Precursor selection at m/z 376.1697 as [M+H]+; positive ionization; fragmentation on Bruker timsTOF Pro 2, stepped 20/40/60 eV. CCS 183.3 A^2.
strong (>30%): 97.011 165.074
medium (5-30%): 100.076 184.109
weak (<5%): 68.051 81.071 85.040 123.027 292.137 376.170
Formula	C19H25N3O3S
Smiles	COC1CC(c2nnc(C)o2)N(C(=O)C2(c3cccs3)CCCCC2)C1
